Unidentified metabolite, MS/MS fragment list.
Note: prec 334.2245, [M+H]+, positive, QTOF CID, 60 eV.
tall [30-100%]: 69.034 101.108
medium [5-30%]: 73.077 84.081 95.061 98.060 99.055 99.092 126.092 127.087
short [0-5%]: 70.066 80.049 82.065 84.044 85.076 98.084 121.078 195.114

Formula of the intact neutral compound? C17H27N5O2
Suggested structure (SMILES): Cn1cc(CCCNC(=O)N2CCCN(C(=O)C3CC3)CC2)cn1
